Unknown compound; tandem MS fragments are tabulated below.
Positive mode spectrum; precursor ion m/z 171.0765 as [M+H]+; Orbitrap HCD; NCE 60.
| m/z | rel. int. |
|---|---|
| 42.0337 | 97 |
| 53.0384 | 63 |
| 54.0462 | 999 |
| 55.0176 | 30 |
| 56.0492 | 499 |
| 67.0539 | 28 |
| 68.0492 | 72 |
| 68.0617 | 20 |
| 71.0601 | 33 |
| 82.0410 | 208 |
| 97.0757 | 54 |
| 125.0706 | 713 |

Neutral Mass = 170.0691
Fragments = 125.0706 C6H9N2O+; 82.0410 C5H6O+; 56.0492 C3H6N+; 54.0462 C4H6+; 42.0337 C2H4N+
Neutral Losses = CH2O2 (formic acid (or H2O + CO)) to 125.0706
Formula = C7H10N2O3
Rdbe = 4
Groups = carboxylic acid, lactam
Smiles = CC1=NN(C)C(=O)C1CC(=O)O
